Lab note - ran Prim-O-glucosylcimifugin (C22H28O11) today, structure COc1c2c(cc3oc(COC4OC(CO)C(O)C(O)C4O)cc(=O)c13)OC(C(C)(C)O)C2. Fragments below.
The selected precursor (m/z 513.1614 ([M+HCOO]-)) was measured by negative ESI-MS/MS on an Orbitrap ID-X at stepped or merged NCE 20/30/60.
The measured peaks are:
[513.1569,30]|[467.1543,100] = C22H27O11-|[161.0448,29] = C6H9O5-|[44.9978,94] = CHO2-
